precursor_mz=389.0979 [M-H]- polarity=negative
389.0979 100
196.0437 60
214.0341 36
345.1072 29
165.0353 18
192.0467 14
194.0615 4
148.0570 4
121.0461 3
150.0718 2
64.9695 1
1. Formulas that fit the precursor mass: C19H19FN2O4S (+0.6 ppm), C16H26ClF3OS2 (-3.6 ppm), C9H21Cl2FN10S (+5.0 ppm), C15H21ClFN4O3P (+7.2 ppm), C15H23Cl2F3N2O2 (-9.5 ppm); 169 CHNOPSFCl formulas within 10 ppm
2. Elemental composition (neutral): C19H19FN2O4S
3. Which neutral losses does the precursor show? CO2 (carbon dioxide) to 345.1072
4. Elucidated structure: c1ccc2c(c1)CCN(S(=O)(=O)N1CCc3cc(F)cc(C(=O)O)c3C1)C2
5. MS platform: Bruker timsTOF Pro 2
6. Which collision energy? 20 eV
7. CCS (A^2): 197.6
